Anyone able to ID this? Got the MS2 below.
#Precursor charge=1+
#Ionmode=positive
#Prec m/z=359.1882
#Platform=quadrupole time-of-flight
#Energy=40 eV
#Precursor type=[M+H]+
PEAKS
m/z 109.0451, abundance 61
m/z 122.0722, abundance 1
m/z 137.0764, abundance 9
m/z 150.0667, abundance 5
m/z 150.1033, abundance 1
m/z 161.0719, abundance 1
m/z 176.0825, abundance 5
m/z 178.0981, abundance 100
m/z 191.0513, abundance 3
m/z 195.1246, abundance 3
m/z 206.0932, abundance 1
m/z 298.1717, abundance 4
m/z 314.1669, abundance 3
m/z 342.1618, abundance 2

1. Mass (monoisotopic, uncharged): 358.1805
2. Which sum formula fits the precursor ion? C19H24FN4O2+
3. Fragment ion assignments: 178.0981 C9H12N3O+; 137.0764 C9H10F+; 109.0451 C7H6F+
4. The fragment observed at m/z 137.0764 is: C9H10F+
5. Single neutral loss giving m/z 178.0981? C10H12FNO
6. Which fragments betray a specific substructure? 109.0451 = fluorobenzyl
7. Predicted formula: C19H23FN4O2
8. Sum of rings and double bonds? 10
9. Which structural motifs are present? amide, benzene ring, piperidine, imidazole, aryl fluoride
10. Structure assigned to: 2-{1-[3-(2-fluorophenyl)-2-methylpropanoyl]piperidin-4-yl}-1H-imidazole-4-carboxamide
11. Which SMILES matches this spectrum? CC(Cc1ccccc1F)C(=O)N1CCC(c2nc(C(N)=O)c[nH]2)CC1
